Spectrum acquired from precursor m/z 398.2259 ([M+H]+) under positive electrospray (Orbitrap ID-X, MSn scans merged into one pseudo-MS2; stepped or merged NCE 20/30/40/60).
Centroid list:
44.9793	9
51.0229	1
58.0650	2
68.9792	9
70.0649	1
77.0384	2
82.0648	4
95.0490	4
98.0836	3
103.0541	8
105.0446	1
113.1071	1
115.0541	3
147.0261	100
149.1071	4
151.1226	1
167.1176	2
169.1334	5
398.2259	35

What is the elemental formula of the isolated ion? C23H32N3OS+. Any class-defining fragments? 77.0384 = phenyl. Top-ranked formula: C23H31N3OS. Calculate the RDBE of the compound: 10. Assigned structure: CN1CCN(CC#CCOC2CCN(Cc3csc4ccccc34)CC2)CC1.
